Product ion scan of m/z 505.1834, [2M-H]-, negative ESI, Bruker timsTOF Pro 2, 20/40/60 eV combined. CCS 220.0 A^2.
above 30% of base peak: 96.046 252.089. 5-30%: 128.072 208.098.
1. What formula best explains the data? C12H15NO5
2. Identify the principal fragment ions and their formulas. 252.089 C12H14NO5-, 208.098 C11H14NO3-, 96.046 C5H6NO-
3. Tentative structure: O=C(CC1CCOC1)NCc1ccc(C(=O)O)o1
4. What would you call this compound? 5-{[2-(oxolan-3-yl)acetamido]methyl}furan-2-carboxylic acid
